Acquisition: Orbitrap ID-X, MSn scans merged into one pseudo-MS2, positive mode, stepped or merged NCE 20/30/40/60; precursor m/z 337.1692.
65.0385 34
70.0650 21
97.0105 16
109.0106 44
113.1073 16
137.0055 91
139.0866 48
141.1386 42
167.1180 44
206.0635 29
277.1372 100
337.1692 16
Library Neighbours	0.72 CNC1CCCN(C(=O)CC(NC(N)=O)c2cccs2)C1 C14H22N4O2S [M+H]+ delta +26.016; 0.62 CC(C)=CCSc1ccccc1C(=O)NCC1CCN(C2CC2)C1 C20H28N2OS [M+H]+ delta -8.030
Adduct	[M+H]+
Candidate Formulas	C16H24N4O2S (-0.2 ppm), C15H26ClFN2O3 (+1.0 ppm), C17H30Cl2O2 (-1.1 ppm), C16H21F5N2 (-1.7 ppm), C24H20N2 (-2.2 ppm); 19 CHNOPSFCl formulas within 5 ppm
Formula	C16H24N4O2S
Diagnostic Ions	70.0650 = pyrrolinium (proline/pyrrolidine immonium)
Rdbe	7
Groups	amide, tertiary amine, urea, pyrrolidine, thiophene
Smiles	N1(C(=O)CC(NC(N)=O)c2cccs2)CCC(N2CCCC2)C1
